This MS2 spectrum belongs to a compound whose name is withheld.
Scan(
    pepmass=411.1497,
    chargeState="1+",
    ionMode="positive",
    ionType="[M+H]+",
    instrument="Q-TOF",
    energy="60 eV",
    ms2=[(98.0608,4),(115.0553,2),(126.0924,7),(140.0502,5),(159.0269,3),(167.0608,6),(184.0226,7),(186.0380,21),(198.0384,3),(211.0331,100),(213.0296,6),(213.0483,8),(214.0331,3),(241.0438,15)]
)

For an [M+H]+ ion, the uncharged species has mass 411.1497 - 1.0073 = 410.1424 Da.
Elemental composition C21H22N4O3S (+2.8 ppm, RDBE 13), picked from 181 formulas within 10 ppm.
Fragment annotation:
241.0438 C13H9N2OS+, loss of C8H14N2O2
213.0483 C12H9N2S+, loss of C9H14N2O3
211.0331 C12H7N2S+, loss of C9H16N2O3
126.0924 C7H12NO+, loss of C14H11N3O2S
98.0608 C5H8NO+, loss of C16H15N3O2S
Fragment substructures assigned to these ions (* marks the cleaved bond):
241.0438 *COc1ncnc2scc(-c3ccccc3)c12
213.0483 *c1ncnc2scc(-c3ccccc3)c12
211.0331 *c1ncnc2scc(-c3ccccc3)c12
126.0924 *CCCN1CCCC1=O
Answer: C21H22N4O3S, C1(=O)CCCN1CCCNC(=O)COc1ncnc2scc(-c3ccccc3)c12
Other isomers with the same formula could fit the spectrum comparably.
